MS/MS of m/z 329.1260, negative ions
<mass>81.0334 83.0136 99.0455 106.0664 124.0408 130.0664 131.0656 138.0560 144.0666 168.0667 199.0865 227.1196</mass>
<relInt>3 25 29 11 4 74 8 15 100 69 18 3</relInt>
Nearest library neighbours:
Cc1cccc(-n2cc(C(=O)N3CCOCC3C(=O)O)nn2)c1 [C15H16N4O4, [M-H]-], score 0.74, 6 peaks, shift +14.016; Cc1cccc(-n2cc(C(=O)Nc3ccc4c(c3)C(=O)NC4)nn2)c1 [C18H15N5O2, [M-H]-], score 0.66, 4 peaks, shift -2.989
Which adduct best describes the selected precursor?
[M-H]-
What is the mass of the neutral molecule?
330.1328
Formulas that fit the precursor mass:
C16H18N4O4 (+1.4 ppm), C16H18F4N2O (-6.8 ppm), C9H23N4O7P (+8.6 ppm), C11H16F2N8O2 (-9.5 ppm), C12H14N10O2 (+9.6 ppm); 55 CHNOPSFCl formulas within 10 ppm
Q: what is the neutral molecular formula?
C16H18N4O4
Candidate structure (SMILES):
c1(-n2cc(C(=O)N3CCOCC3CC(=O)O)nn2)cccc(C)c1
MS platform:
Bruker timsTOF Pro 2
CE:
40 eV
Collision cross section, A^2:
179.8
